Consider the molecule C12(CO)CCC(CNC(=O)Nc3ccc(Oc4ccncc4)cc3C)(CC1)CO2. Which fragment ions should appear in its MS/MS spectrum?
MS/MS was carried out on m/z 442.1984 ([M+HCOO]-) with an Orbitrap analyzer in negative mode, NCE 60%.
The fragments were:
- s [30-100%]: 121.0527 [C7H7NO-] 199.0869 [C12H11N2O-] 184.0633 44.9977
- m [5-30%]: 157.0764 [C10H9N2-] 120.0449 [C7H6NO-] 172.0760 [C11H10NO-] 92.0500 [C6H6N-]
- w [0-5%]: 94.0293 [C5H4NO-] 171.0921 [C11H11N2-] 198.0791
